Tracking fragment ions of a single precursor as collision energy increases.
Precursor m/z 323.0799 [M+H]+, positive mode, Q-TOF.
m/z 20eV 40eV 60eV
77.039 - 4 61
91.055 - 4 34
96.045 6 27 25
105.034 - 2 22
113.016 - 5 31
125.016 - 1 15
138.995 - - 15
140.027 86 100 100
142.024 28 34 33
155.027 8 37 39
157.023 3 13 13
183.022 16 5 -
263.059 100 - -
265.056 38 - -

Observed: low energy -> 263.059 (C13H12ClN2O2+) base peak; high energy -> 140.027 (C7H7ClN+) base peak.
Q: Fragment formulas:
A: 263.059 C13H12ClN2O2+, 183.022 C9H8ClO2+, 155.027 C8H8ClO+, 140.027 C7H7ClN+, 138.995 C7H4ClO+, 125.016 C7H6Cl+, 113.016 C6H6Cl+, 96.045 C5H6NO+
Q: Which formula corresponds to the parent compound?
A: C15H15ClN2O4
Q: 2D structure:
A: COC(=O)C(NC(=O)Cc1cc(C)on1)c1ccccc1Cl
